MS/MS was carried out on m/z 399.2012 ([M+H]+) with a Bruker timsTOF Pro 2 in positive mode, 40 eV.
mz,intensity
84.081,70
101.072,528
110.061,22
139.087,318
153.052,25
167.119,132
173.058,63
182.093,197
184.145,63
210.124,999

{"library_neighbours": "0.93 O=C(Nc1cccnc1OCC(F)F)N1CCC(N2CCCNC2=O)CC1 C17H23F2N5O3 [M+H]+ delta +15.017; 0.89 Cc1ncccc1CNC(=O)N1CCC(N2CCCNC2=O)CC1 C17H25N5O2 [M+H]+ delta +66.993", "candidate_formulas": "C14H23FN10O3 (+0.2 ppm), C11H27ClF4N8O (+1.7 ppm), C19H25F3N4O2 (+2.4 ppm), C11H27FN10O3S (-8.3 ppm), C21H28F2O5 (+8.6 ppm); 91 CHNOPSFCl formulas within 10 ppm", "formula": "C19H25F3N4O2", "precursor_ion": "C19H26F3N4O2+", "groups": "urea; benzene ring; piperidine; trifluoromethyl", "smiles": "O=C(NCc1ccccc1CC(F)(F)F)N1CCC(N2CCCNC2=O)CC1"}
